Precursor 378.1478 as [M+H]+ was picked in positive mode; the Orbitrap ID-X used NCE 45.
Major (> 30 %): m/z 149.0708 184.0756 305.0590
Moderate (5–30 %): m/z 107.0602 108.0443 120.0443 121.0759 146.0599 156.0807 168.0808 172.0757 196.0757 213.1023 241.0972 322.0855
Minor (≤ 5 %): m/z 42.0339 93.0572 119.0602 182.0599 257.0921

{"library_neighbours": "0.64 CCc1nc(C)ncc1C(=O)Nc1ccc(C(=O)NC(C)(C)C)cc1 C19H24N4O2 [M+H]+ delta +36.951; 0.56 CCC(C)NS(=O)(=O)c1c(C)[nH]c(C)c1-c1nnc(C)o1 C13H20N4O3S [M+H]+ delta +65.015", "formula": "C18H23N3O4S", "precursor_ion": "C18H24N3O4S+", "groups": "amide, sulfonamide, benzene ring, pyridine", "smiles": "CCC(C)NS(=O)(=O)c1ccc(OCC(=O)NCc2ccncc2)cc1"}
